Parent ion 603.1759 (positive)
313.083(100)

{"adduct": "[2M+Na]+", "formula": "C11H18N2O5S", "instrument": "Bruker timsTOF Pro 2", "collision_energy": "20 eV", "ccs": "220.0"}
